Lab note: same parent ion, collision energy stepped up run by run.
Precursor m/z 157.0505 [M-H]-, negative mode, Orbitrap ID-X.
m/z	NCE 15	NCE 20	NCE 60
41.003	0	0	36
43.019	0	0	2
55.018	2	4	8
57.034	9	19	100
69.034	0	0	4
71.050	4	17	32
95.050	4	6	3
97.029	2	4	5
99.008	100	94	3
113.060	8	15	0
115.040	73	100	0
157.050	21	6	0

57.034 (C3H5O-) becomes the base peak at high energy, while 99.008 (C4H3O3-) holds that role at low energy.
1. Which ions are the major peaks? 115.040 C5H7O3-, 113.060 C6H9O2-, 99.008 C4H3O3-, 71.050 C4H7O-, 57.034 C3H5O-, 41.003 C2HO-
2. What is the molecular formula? C7H10O4
3. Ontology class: Organic acids and derivatives > Keto acids and derivatives > Medium-chain keto acids and derivatives
4. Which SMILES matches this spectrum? O=C(C)CC(=O)CCC(=O)O
5. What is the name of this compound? 4,6-DIOXOHEPTANOIC ACID
